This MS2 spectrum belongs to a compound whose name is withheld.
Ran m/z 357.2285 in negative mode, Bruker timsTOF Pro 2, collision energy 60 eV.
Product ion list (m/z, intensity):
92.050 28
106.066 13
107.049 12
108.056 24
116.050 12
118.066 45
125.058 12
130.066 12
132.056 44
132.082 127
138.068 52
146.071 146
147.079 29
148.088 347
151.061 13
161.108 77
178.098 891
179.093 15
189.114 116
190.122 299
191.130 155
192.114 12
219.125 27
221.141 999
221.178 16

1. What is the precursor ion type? [M-H]-
2. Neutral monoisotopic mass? 358.2369
3. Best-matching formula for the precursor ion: C20H29N4O2-
4. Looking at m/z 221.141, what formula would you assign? C11H17N4O-
5. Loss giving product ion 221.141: C9H12O
6. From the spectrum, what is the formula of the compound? C20H30N4O2
7. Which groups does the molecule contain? amide; methoxy; pyrrolidine
8. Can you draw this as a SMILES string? COCc1n[nH]c(C2CN(C(=O)C=C3CCC(C)CC3)CC2C2CC2)n1
